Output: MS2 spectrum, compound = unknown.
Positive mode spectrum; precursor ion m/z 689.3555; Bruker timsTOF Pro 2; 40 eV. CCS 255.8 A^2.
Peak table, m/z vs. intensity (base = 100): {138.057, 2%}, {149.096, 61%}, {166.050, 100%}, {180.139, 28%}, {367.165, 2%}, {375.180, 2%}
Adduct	[2M+H]+
Formula	C19H24N2O4
Smiles	COc1c(C)cc(CN(C)C(=O)Cn2c(C)cc(O)cc2=O)cc1C
